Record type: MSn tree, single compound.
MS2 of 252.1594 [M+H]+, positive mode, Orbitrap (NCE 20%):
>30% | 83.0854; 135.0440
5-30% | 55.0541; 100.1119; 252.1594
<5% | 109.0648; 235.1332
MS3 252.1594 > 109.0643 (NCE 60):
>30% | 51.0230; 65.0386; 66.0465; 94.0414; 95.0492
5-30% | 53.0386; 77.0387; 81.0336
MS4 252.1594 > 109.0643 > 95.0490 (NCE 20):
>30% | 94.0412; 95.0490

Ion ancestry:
C14H22NO3+ -(C7H13NO2)-> C7H9O+ -(CH2)-> C6H7O+
Give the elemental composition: C14H21NO3
Which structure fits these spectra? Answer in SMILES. COc1cccc(C(=O)NC(CO)CC(C)C)c1
